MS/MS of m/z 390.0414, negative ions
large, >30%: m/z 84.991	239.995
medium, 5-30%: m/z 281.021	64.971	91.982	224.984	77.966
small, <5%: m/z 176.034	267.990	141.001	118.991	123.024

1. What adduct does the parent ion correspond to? [M-H]-
2. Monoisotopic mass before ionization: 391.0483
3. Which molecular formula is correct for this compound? C11H16F3N3O5S2
4. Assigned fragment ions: 281.021 C9H8F3N2O3S-, 224.984 C7H4F3O3S-, 91.982 CH2NO2S-, 84.991 CF3O-, 64.971 HO2S-
5. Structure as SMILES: CN(C)S(=O)(=O)NCCNS(=O)(=O)c1ccccc1OC(F)(F)F
6. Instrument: Bruker timsTOF Pro 2
7. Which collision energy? 40 eV
8. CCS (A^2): 175.2
